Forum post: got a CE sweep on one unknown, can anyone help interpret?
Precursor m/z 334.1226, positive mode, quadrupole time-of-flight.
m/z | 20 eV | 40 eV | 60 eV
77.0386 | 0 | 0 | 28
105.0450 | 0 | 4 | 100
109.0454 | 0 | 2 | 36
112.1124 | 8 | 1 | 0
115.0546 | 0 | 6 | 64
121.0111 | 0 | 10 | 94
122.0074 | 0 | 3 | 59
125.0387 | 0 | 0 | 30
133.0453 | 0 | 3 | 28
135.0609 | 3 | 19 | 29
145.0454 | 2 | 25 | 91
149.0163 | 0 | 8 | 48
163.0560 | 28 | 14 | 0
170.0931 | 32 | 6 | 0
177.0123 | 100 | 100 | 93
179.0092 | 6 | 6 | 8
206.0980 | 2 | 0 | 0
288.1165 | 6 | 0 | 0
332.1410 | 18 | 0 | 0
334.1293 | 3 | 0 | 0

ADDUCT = [M+H]+
FORMULA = C16H19N3O3S
NAME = 2-cyclohexyl-2-{[5-(1H-pyrazol-3-yl)thiophen-2-yl]formamido}acetic acid
SMILES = O=C(NC(C(=O)O)C1CCCCC1)c1ccc(-c2cc[nH]n2)s1
